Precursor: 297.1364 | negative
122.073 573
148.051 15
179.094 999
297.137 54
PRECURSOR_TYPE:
[M-H]-
Determine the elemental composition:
C16H18N4O2
Best-matching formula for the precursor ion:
C16H17N4O2-
Exercise: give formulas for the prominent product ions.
179.094 C8H11N4O-, 122.073 C6H8N3-
Identify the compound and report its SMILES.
[nH]1nc(C2CC2)cc1NC(=O)CNC(=O)Cc1ccccc1
Name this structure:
N-{[(3-cyclopropyl-1H-pyrazol-5-yl)carbamoyl]methyl}-2-phenylacetamide
Which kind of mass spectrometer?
Bruker timsTOF Pro 2
Energy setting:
20/40/60 eV combined
CCS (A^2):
180.5
